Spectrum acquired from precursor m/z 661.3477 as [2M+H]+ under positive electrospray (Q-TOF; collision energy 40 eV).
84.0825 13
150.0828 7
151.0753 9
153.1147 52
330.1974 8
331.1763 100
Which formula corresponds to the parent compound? C17H22N4O3
Fragmentation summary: 331.1763 C17H23N4O3+, 153.1147 C7H13N4+, 151.0753 C9H11O2+, 84.0825 C5H10N+
Give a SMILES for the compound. COc1ccc(CC(=O)N2CCCCC2c2nc[nH]n2)cc1OC
